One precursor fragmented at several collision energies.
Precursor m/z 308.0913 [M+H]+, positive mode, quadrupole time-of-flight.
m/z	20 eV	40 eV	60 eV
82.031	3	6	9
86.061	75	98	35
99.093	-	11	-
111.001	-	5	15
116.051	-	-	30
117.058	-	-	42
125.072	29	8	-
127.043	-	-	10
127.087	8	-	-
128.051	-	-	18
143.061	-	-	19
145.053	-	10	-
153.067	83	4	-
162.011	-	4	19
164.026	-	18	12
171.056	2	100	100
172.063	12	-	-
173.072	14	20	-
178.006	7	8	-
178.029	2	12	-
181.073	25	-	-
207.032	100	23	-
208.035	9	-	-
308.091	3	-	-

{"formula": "C13H14ClN5O2", "name": "N-(3-chlorophenyl)-1-[(dimethylcarbamoyl)methyl]-1H-1,2,3-triazole-4-carboxamide", "smiles": "CN(C)C(=O)Cn1cc(C(=O)Nc2cccc(Cl)c2)nn1"}
